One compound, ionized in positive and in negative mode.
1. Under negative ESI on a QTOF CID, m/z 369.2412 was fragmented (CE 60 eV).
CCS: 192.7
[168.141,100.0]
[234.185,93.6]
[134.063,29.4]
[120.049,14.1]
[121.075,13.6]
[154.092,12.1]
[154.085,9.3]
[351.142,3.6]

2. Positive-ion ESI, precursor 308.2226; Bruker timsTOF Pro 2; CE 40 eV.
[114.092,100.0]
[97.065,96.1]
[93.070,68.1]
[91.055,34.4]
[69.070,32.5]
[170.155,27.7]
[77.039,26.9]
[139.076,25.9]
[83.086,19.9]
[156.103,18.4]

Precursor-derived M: 324.2430 from 369.2412 as [M+HCOO]-; 324.2419 from 308.2226 as [M+H-NH3]+.
- Proposed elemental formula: C18H32N2O3
- Identify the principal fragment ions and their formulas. from the [M+HCOO]- precursor, 168.141 C10H18NO-, 134.063 C8H8NO-
- Tentative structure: CC1(C)CCCC(CC(=O)NC(CC(N)=O)C2CCOCC2)C1
